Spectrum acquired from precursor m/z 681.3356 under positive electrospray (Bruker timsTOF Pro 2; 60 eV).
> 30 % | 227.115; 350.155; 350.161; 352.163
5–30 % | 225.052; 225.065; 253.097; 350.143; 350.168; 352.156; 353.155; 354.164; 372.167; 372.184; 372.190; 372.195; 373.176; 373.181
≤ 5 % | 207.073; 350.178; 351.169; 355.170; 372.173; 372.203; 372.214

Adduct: [2M+Na]+
Neutral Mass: 329.1739
Formula: C18H23N3O3
Fragments: 352.163 C18H23N3NaO3+, 253.097 C15H13N2O2+, 225.065 C13H9N2O2+
Smiles: O=C(NCC(=O)N1CCc2ccccc21)N1CC2(CCOCC2)C1
Name: N-[2-(2,3-dihydro-1H-indol-1-yl)-2-oxoethyl]-7-oxa-2-azaspiro[3.5]nonane-2-carboxamide
